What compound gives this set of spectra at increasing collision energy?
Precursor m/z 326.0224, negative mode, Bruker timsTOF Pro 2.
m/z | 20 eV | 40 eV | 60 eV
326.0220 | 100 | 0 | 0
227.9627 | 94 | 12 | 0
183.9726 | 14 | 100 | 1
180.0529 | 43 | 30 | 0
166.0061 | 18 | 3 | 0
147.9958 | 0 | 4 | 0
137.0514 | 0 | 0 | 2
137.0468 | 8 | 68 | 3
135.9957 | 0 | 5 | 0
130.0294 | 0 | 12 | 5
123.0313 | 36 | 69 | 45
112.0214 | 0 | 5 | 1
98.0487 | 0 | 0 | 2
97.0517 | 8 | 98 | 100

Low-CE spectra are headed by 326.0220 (C12H10Cl2N5O2-); high-CE spectra are headed by 97.0517 (C3H5N4-).
{"adduct": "[M-H]-", "fragments": "227.9627 C9H4Cl2NO2-, 183.9726 C8H4Cl2N-, 180.0529 C6H6N5O2-, 166.0061 C8H5ClNO-, 137.0468 C5H5N4O-, 130.0294 C8H4NO-, 123.0313 C4H3N4O-, 97.0517 C3H5N4-", "formula": "C12H11Cl2N5O2", "smiles": "Cc1nc(NC(=O)CNC(=O)c2ccc(Cl)cc2Cl)n[nH]1"}
